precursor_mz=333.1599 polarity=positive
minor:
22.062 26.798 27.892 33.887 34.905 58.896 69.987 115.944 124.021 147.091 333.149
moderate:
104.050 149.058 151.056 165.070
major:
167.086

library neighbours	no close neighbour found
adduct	[M+H]+
neutral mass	332.1525
formula	C21H20N2O2
smiles	c1cccc(C(OCC(=O)Nc2cccc(C)n2)c2ccccc2)c1
instrument	Bruker timsTOF Pro 2
collision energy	stepped 20/40/60 eV
ccs	174.3
